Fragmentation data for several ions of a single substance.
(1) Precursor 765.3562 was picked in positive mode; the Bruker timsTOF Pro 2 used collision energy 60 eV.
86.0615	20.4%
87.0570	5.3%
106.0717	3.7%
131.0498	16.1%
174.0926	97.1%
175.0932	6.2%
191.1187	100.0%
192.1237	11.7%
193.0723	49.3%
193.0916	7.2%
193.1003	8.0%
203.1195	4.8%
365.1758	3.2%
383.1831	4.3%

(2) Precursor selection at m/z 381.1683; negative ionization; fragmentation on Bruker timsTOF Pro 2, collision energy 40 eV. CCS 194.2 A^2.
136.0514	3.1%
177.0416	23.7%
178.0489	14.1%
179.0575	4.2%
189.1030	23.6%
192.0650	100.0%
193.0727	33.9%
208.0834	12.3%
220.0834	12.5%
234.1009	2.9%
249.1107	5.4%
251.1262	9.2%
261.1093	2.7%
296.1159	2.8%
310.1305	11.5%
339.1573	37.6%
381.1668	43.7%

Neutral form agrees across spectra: 382.1745 from 765.3562 as [2M+H]+, 382.1756 from 381.1683 as [M-H]-.
1. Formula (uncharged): C19H22N6O3
2. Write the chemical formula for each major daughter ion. from the [2M+H]+ precursor, 193.0723 C8H9N4O2+, 191.1187 C11H15N2O+, 174.0926 C11H12NO+, 131.0498 C9H7O+, 86.0615 C4H8NO+
3. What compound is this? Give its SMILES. C1CN(Cc2nc3c(=O)n(C)c(=O)n(C)c3[nH]2)C(c2ccccc2)CC(=O)N1
